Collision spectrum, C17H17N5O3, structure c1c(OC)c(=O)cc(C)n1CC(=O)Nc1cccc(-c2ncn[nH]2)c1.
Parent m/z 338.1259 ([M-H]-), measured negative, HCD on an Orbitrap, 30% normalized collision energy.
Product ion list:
Strong	159.0668 [C8H7N4-] 178.0501 [C9H8NO3-] 185.0460 [C9H5N4O-] 199.0617 [C10H7N4O-] 280.1196 [C15H14N5O-] 338.1251 [C17H16N5O3-]
Medium	136.0397 [C7H6NO2-] 137.0476 138.0553 [C7H8NO2-] 158.0591 [C8H6N4-] 164.0346 [C8H6NO3-] 169.0512 [C9H5N4-] 173.0825 [C9H9N4-]
Weak	123.0320 200.0459 266.1043 [C14H12N5O-]
